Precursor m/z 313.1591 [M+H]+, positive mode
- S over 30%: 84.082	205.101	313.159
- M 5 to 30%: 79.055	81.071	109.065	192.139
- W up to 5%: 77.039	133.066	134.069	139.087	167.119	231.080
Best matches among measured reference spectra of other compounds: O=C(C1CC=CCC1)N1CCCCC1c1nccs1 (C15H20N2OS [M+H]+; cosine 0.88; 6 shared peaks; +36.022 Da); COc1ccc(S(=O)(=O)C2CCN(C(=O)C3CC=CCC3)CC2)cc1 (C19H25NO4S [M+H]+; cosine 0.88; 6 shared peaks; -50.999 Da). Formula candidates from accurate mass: C8H24N8OS2 (+1.2 ppm), C15H24N2O3S (+3.4 ppm), C13H26F2N2S2 (+4.1 ppm), C12H28N2O3S2 (-7.4 ppm); 35 CHNOPSFCl formulas within 10 ppm. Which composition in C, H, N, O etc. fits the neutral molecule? C15H24N2O3S. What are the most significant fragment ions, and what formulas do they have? 205.101 C8H17N2O2S+; 192.139 C12H18NO+; 109.065 C7H9O+; 84.082 C5H10N+; 81.071 C6H9+; 79.055 C6H7+; 77.039 C6H5+. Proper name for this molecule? 2-(1-{[1,1'-bi(cyclopropane)]-2-carbonyl}piperidin-3-yl)-1lambda6,2-thiazolidine-1,1-dione. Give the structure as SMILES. O=C(C1CC1C1CC1)N1CCCC(N2CCCS2(=O)=O)C1. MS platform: Bruker timsTOF Pro 2. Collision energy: stepped 20/40/60 eV. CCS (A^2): 170.0.
